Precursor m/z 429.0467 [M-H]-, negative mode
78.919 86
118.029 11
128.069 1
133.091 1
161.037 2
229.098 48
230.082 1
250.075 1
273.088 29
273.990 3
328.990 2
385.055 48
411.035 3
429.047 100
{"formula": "C20H19BrN2O4", "fragments": "411.035 C20H16BrN2O3-, 385.055 C19H18BrN2O2-, 273.990 C13H9BrNO-, 273.088 C14H13N2O4-, 229.098 C13H13N2O2-, 118.029 C7H4NO-, 78.919 Br-", "neutral_losses": "H2O (water) to 411.035; CO2 (carbon dioxide) to 385.055", "diagnostic_ions": "78.919 = bromide", "rdbe": "12", "smiles": "O=C(Nc1cccc(C(=O)N2CCC(C(=O)O)CC2)c1)c1cccc(Br)c1", "instrument": "Bruker timsTOF Pro 2", "collision_energy": "40 eV", "ccs": "192.4"}
